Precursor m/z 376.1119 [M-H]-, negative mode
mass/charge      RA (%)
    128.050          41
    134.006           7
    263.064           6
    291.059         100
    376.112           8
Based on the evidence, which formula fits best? C21H19N3O2S
Fragment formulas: 291.059 C17H11N2OS-; 263.064 C16H11N2S-; 134.006 C7H4NS-
Putative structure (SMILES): CC(C)NC(=O)Cn1cc(C(=O)c2cc3cccnc3s2)c2ccccc21
Instrument: Orbitrap ID-X
Energy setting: NCE 20
